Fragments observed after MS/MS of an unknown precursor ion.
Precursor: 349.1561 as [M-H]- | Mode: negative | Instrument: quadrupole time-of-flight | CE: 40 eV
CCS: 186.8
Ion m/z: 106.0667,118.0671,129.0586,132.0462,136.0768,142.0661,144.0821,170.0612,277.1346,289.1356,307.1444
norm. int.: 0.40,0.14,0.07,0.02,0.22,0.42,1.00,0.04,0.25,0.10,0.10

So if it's [M-H]-, the molecule itself is 349.1561 + 1.0073 = 350.1634 Da.
How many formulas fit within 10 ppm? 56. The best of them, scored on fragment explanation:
C21H22N2O3 +1.0 ppm, 100%
C14H22N8OS -1.0 ppm, 100%
C16H23ClN6O +3.4 ppm, 100%
C15H23N6O2P +3.9 ppm, 100%
Equal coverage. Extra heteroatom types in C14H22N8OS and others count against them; C21H22N2O3 stands (+1.0 ppm, RDBE 12).
Breaking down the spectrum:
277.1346 C18H17N2O-, loss of C3H4O2
144.0821 C10H10N-, loss of C11H11NO3
142.0661 C10H8N-, loss of C11H13NO3
136.0768 C8H10NO-, loss of C13H11NO2
106.0667 C7H8N-, loss of C14H13NO3
Fragment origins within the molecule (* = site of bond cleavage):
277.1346 *Cc1cccc(NC(=O)Cc2c[nH]c3cccc(C)c23)c1
144.0821 *Cc1c[nH]c2cccc(C)c12
142.0661 *Cc1c[nH]c2cccc(C)c12
136.0768 *Nc1cccc(CCO*)c1
Identified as CC(=O)OCCc1cccc(NC(=O)Cc2c[nH]c3cccc(C)c23)c1 (molecular formula C21H22N2O3).
